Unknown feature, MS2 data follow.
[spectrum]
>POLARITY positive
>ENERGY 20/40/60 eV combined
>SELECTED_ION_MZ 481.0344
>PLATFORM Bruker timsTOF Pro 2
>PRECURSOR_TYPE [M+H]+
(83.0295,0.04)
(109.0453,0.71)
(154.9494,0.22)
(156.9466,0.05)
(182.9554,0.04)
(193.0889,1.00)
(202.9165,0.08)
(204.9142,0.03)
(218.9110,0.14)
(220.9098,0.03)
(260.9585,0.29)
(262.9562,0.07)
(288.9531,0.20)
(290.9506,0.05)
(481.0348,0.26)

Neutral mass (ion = [M+H]+): 481.0344 - 1.0073 = 480.0271 Da.
Allowing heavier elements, C19H18BrFN4O3S fits at +0.9 ppm (RDBE 12).
Identify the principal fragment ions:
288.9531 C10H10BrO3S+, loss of C9H9FN4
218.9110 C6H4BrO2S+, loss of C13H15FN4O
202.9165 C6H4BrOS+, loss of C13H15FN4O2
154.9494 C6H4Br+, loss of C13H15FN4O3S
109.0453 C7H6F+, loss of C12H13BrN4O3S; fluorobenzyl
Cleaved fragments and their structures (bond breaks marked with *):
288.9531 *C(=O)CCCS(=O)(=O)c1cccc(Br)c1
218.9110 *S(=O)(=O)c1cccc(Br)c1
154.9494 *c1cccc(Br)c1
109.0453 *Cc1cccc(F)c1
The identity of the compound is O=C(CCCS(=O)(=O)c1cccc(Br)c1)Nc1ncn(Cc2cccc(F)c2)n1, formula C19H18BrFN4O3S.
